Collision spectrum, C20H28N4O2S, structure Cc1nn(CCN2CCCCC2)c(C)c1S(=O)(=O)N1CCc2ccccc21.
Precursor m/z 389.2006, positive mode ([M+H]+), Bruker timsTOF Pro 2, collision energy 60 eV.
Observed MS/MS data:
big peaks: 112.1130 98.0978 | mid-size peaks: 84.0819 | small peaks: 125.1082 207.1737 118.0659
CCS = 194.1
